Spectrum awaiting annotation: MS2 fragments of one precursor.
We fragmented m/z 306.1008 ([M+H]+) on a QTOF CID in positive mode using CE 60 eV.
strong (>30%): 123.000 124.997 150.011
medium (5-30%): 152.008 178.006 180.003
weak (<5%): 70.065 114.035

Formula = C15H16ClN3O2
Name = 4-(5-chloro-1H-indole-2-carbonyl)-1-methyl-1,4-diazepan-2-one
Smiles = CN1CCCN(C(=O)c2cc3cc(Cl)ccc3[nH]2)CC1=O
